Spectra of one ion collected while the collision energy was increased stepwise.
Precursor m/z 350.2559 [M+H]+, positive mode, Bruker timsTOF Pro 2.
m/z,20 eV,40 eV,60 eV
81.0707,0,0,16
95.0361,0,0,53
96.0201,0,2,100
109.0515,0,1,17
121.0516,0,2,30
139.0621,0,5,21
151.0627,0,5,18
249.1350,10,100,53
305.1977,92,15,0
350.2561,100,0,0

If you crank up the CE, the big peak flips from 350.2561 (C18H32N5O2+) to 96.0201 (C3H2N3O+).
{"fragments": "305.1977 C16H25N4O2+, 249.1350 C12H17N4O2+, 151.0627 C6H7N4O+, 121.0516 C5H5N4+, 96.0201 C3H2N3O+, 95.0361 C3H3N4+, 81.0707 C6H9+", "formula": "C18H31N5O2", "smiles": "CN(C)CC1COC2(CCCC2)CN1C(=O)c1ncn(C(C)(C)C)n1"}
